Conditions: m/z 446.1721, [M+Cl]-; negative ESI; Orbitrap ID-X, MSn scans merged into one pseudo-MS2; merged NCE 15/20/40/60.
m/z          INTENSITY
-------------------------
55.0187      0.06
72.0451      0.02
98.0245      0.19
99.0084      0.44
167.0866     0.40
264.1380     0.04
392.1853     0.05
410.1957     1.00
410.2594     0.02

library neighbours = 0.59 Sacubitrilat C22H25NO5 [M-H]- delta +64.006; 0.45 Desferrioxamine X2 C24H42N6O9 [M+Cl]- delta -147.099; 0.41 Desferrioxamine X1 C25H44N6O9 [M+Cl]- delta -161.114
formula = C24H29NO5
class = Benzenoids > Benzene and substituted derivatives > Biphenyls and derivatives
smiles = CCOC(=O)C(C)CC(Cc1ccc(-c2ccccc2)cc1)NC(=O)CCC(=O)O
name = Sacubitril
